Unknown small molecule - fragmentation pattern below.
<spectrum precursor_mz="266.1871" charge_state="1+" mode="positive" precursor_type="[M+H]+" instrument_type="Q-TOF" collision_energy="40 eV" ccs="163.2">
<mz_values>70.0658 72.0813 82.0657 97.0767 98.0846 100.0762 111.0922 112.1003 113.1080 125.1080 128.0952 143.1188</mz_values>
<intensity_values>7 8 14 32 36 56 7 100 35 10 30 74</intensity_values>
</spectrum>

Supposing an [M+H]+ ion, M works out to 266.1871 - 1.0073 = 265.1798 Da.
At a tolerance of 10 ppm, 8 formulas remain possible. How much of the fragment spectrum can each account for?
C11H24FN3O3 -1.3 ppm, 85%
C14H23N3O2 +3.0 ppm, 100%
C7H20FN9O +8.8 ppm, 100%
Tie-break: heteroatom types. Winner C14H23N3O2 (+3.0 ppm, RDBE 5); runner-up C7H20FN9O needs more element kinds.
Diagnostic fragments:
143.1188 C7H15N2O+, loss of C7H9NO
128.0952 C6H12N2O+, loss of C8H12NO
113.1080 C6H13N2+, loss of C8H11NO2
112.1003 C6H12N2+, loss of C8H12NO2
100.0762 C5H10NO+, loss of C9H14N2O
98.0846 C5H10N2+, loss of C9H14NO2
97.0767 C5H9N2+, loss of C9H15NO2
Substructure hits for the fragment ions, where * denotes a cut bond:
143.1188 *CN1CCN(C)C(CO)C1
128.0952 *N1CCN(C)C(CO)C1
98.0846 *C1CN(*)CCN1C
97.0767 *C1CN(*)CCN1C
Assigned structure CN1CCN(Cc2noc3c2CCCC3)CC1CO; molecular formula C14H23N3O2.
